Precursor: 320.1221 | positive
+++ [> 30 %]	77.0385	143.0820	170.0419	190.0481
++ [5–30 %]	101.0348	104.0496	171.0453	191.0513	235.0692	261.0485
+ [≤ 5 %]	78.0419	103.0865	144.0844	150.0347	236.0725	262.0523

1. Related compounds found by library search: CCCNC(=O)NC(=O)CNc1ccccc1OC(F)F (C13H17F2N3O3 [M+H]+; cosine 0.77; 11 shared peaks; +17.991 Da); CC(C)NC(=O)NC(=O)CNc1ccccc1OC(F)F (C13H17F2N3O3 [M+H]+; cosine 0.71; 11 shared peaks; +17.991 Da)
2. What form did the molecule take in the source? [M+H]+
3. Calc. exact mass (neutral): 319.1144
4. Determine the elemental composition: C13H16F3N3O3
5. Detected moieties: amide, imide, aniline nitrogen, urea, benzene ring, trifluoromethyl
6. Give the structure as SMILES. CCCNC(=O)NC(=O)CNc1ccccc1OC(F)(F)F
7. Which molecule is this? 3-propyl-1-(2-{[2-(trifluoromethoxy)phenyl]amino}acetyl)urea
8. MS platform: Bruker timsTOF Pro 2
9. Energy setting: stepped 20/40/60 eV
10. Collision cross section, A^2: 163.4
